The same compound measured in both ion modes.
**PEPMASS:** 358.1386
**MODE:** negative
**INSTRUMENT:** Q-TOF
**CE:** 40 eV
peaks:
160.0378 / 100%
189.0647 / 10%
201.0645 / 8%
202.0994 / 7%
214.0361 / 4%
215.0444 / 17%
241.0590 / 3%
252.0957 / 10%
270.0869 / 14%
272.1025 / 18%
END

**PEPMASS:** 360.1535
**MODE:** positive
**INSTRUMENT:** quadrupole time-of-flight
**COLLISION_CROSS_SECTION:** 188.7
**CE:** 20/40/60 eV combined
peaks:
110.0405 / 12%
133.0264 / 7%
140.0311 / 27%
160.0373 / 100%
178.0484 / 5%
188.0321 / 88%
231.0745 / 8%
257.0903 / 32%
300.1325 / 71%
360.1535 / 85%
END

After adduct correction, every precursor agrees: 359.1459 from 358.1386 as [M-H]-, 359.1462 from 360.1535 as [M+H]+.
formula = C16H20F3N3O3
fragments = from the [M-H]- precursor, 272.1025 C12H13F3N3O-; 270.0869 C12H11F3N3O-; 252.0957 C12H12F2N3O-; 215.0444 C9H6F3N2O-; 160.0378 C7H5F3N-
smiles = Cc1nc(C(F)(F)F)ccc1C(=O)N1CCN(C(C)CC(=O)O)CC1
name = 3-{4-[2-methyl-6-(trifluoromethyl)pyridine-3-carbonyl]piperazin-1-yl}butanoic acid
